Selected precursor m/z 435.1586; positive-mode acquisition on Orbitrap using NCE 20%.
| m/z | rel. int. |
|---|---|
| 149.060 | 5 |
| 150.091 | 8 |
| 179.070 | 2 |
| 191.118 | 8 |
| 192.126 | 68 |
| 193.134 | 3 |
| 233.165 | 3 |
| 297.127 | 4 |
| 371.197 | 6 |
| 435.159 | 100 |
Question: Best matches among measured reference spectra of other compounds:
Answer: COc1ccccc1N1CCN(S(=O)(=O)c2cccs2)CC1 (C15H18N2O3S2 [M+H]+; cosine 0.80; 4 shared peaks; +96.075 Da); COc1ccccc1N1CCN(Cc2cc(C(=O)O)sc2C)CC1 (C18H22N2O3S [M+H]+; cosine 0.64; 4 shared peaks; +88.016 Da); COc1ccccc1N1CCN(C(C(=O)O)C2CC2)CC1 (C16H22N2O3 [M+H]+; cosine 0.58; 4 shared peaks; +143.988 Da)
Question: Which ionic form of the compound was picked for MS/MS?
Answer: [M+H]+
Question: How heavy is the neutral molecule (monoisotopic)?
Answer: 434.1512
Question: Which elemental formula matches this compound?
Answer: C21H26N2O6S
Question: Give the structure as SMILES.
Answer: C1CN(c2cccc(OC)c2)CCN1S(=O)(=O)CCCOc1ccc2c(c1)OCO2
